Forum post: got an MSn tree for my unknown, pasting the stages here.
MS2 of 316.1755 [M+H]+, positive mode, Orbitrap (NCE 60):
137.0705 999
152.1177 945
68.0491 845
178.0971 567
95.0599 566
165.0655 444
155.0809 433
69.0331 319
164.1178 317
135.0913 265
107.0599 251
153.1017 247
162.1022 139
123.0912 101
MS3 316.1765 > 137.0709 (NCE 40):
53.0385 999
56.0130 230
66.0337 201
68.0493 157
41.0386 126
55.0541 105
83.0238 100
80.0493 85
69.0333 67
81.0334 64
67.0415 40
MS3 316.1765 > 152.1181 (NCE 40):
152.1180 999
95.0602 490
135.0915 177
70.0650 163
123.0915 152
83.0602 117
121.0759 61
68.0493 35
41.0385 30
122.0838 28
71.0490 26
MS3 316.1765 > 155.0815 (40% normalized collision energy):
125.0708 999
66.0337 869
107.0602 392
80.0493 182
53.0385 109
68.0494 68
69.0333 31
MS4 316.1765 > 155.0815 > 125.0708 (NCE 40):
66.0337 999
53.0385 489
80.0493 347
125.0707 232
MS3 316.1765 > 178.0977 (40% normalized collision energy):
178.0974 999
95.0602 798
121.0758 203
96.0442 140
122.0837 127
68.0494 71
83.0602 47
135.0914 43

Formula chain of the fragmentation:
C16H22N5O2+ -(C9H13N3O)-> C7H9N2O+
C16H22N5O2+ -(C8H8N2O2)-> C8H14N3+
C16H22N5O2+ -(C7H10N2O)-> C9H12N3O+
formula	C16H21N5O2
smiles	Cc1cnn(CC2CN(C(=O)Cn3cnc(C)c(C)c3=O)C2)c1
